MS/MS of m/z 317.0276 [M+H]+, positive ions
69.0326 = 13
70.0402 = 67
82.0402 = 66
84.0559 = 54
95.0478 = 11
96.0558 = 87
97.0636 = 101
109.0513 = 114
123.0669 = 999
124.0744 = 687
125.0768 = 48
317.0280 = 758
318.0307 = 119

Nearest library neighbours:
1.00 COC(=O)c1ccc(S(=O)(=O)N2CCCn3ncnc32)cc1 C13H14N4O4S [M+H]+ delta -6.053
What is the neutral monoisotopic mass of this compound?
316.0197
Give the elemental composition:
C11H10ClFN4O2S
Interpreted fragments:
123.0669 C5H7N4+, 109.0513 C4H5N4+, 96.0558 C4H6N3+, 84.0559 C3H6N3+, 82.0402 C3H4N3+, 70.0402 C2H4N3+
Anyone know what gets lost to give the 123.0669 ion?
C6H4ClFO2S
Which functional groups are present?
sulfonamide, benzene ring, aryl fluoride, aryl chloride
Structure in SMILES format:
O=S(=O)(c1cc(F)ccc1Cl)N1CCCn2ncnc21
Title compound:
4-(2-chloro-5-fluorobenzenesulfonyl)-4H,5H,6H,7H-[1,2,4]triazolo[1,5-a]pyrimidine
Which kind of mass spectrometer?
Bruker timsTOF Pro 2
Collision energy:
20/40/60 eV combined
CCS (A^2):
157.4
